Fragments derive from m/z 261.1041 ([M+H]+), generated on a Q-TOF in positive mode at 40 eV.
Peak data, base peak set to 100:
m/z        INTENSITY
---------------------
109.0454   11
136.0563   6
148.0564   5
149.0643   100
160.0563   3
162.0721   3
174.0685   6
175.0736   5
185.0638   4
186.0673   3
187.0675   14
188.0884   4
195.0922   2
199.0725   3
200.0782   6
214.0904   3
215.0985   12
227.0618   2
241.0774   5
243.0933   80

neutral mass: 260.0961
precursor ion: C14H14FN2O2+
fragments: 243.0933 C14H12FN2O+; 215.0985 C13H12FN2+; 187.0675 C11H8FN2+; 185.0638 C12H8FN+; 109.0454 C7H6F+
neutral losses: H2O (water) to 243.0933, CH2O2 (formic acid (or H2O + CO)) to 215.0985, C3H6O2 (C3H6O2 (methyl acetate or propionic acid)) to 187.0675
diagnostic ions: 109.0454 = fluorobenzyl
formula: C14H13FN2O2
rdbe: 9
groups: carboxylic acid, benzene ring, pyrazole, aryl fluoride
smiles: Cc1ccc(F)c(-n2nc(C(=O)O)c3c2CCC3)c1
